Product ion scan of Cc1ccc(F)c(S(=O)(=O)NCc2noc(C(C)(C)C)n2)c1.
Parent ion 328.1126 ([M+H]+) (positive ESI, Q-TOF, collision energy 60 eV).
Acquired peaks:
[83.0295, 410] / [89.0389, 59] "C7H5+" / [109.0452, 999] "C7H6F+" / [137.0505, 23]
Collision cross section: 173.0
